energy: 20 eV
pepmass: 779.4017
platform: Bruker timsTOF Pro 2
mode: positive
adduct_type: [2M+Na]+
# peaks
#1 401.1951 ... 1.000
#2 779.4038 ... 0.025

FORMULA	C22H26N4O2
PRECURSOR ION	C44H52N8NaO4+
FRAGMENTS	401.1951 C22H26N4NaO2+
